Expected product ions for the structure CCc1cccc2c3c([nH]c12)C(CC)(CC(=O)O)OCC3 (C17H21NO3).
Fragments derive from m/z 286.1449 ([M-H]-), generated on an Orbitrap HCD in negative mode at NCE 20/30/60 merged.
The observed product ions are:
short [0-5%] at m/z 210.1280 [C15H16N-].
medium [5-30%] at m/z 197.1200.
tall [30-100%] at m/z 212.1435 [C15H18N-],242.1539 [C16H20NO-],286.1437 [C17H20NO3-].
